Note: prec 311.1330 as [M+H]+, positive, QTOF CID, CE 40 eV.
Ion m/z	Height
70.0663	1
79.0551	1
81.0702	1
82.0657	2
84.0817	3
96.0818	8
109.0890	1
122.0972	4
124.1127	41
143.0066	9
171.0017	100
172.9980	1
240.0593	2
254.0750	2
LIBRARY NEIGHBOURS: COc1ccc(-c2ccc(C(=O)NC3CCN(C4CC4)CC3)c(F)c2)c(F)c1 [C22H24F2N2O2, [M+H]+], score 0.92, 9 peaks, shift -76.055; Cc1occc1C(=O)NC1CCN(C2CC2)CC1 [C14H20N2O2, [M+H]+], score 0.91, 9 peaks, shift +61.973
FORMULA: C16H20ClFN2O
DIAGNOSTIC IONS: 84.0817 = tetrahydropyridinium (piperidine type)
SMILES: Cc1cc(C(=O)NC2CCN(C3CC3)CC2)c(Cl)cc1F
NAME: 2-chloro-N-(1-cyclopropylpiperidin-4-yl)-4-fluoro-5-methylbenzamide
